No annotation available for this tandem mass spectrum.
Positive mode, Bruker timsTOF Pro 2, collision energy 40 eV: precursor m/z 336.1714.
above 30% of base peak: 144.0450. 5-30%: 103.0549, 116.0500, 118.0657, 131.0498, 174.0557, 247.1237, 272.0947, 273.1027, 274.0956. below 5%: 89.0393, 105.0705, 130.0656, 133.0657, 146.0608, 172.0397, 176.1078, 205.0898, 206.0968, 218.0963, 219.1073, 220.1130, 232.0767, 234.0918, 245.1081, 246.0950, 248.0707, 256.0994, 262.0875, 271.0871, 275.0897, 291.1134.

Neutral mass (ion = [M+H]+): 336.1714 - 1.0073 = 335.1641 Da.
Of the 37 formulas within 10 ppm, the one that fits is C20H21N3O2 (+2.2 ppm, RDBE 12).
Fragment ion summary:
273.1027 C18H13N2O+, loss of C2H9NO
144.0450 C9H6NO+, loss of C11H16N2O
131.0498 C9H7O+, loss of C11H15N3O
118.0657 C8H8N+, loss of C12H14N2O2
116.0500 C8H6N+, loss of C12H16N2O2
Portions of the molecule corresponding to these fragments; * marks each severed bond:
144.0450 *C(=O)c1cc2ccccn2c1
131.0498 *CCc1cccc(C(*)=O)c1
118.0657 *c1cc2ccccn2c1
116.0500 *c1cc2ccccn2c1
Formula C20H21N3O2 - structure CN(C)C(=O)c1cccc(CCNC(=O)c2cc3ccccn3c2)c1.
